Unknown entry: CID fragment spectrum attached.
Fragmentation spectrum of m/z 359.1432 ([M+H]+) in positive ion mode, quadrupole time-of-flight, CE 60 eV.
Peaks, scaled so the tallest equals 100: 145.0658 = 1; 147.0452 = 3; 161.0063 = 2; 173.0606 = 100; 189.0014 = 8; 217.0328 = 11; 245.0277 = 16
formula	C19H22N2O3S
smiles	CN1CCCN(C(=O)c2ccc(-c3ccc4c(c3)OCCO4)s2)CC1
